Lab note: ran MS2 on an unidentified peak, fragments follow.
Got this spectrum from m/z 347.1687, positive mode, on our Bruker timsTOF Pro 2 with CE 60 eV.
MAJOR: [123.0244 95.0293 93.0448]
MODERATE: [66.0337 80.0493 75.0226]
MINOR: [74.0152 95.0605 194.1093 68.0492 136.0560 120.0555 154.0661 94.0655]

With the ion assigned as [M+H]+, the free molecule has mass 347.1687 - 1.0073 = 346.1614.
Mass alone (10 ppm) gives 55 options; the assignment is C18H20F2N4O, error +2.6 ppm, RDBE 10.
Assigned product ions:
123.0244 C7H4FO+, loss of C11H17FN4
95.0293 C6H4F+, loss of C12H17FN4O
93.0448 C5H5N2+, loss of C13H16F2N2O
80.0493 C5H6N+, loss of C13H15F2N3O
66.0337 C4H4N+, loss of C14H17F2N3O
Each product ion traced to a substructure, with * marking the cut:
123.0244 *C(=O)c1ccccc1F
95.0293 *c1ccccc1F
93.0448 *Cc1cncnc1
Confirmed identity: 2-fluoro-N-{[(2S,4S)-4-fluoro-1-[(pyrimidin-5-yl)methyl]pyrrolidin-2-yl]methyl}-N-methylbenzamide, C18H20F2N4O, CN(CC1CC(F)CN1Cc1cncnc1)C(=O)c1ccccc1F
